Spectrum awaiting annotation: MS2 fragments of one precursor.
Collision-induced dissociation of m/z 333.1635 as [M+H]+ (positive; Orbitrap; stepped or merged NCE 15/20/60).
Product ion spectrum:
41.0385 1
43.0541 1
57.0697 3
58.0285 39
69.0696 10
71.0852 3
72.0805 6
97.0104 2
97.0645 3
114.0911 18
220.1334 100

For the [M+H]+ case the neutral comes to 333.1635 - 1.0073 = 332.1562 Da.
Taking C18H24N2O2S from the 27 candidates at 5 ppm (+1.1 ppm error, RDBE 8).
Formulas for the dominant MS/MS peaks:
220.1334 C13H18NO2+, loss of C5H7NS
114.0911 C6H12NO+, loss of C12H13NOS
72.0805 C4H10N+, loss of C14H15NO2S
58.0285 C2H4NO+, loss of C16H21NOS
57.0697 C4H9+, loss of C14H16N2O2S; butyl cation
With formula C18H24N2O2S, the structure that explains the spectrum is CC(C)(C)NC(=O)COc1ccc(CNCc2cccs2)cc1.
